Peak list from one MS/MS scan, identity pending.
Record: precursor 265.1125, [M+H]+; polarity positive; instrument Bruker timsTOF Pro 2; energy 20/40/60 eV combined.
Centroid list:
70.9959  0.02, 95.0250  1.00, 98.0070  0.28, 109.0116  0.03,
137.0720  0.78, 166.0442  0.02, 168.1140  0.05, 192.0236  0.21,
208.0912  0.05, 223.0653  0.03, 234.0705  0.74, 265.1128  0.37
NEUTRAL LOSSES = CH5N (methylamine) to 234.0705
FORMULA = C12H16N4OS
GROUPS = amide, pyrazole, thiazole
NAME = N-methyl-1-(propan-2-yl)-N-[(1,3-thiazol-4-yl)methyl]-1H-pyrazole-3-carboxamide
SMILES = CC(C)n1ccc(C(=O)N(C)Cc2cscn2)n1
